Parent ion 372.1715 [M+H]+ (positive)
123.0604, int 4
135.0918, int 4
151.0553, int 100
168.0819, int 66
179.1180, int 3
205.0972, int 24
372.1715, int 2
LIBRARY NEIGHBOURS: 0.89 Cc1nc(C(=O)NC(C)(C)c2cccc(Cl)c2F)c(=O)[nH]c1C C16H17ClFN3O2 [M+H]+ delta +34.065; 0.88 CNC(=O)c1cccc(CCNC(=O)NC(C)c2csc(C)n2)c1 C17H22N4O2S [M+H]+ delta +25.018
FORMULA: C20H22FN3O3
GROUPS: amide, urea, benzene ring, aryl fluoride
NAME: N-(4-{[(6-fluoro-3,4-dihydro-2H-1-benzopyran-3-yl)carbamoyl]amino}-2,6-dimethylphenyl)acetamide
SMILES: CC(=O)Nc1c(C)cc(NC(=O)NC2COc3ccc(F)cc3C2)cc1C
INSTRUMENT: Orbitrap ID-X
COLLISION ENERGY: NCE 30%
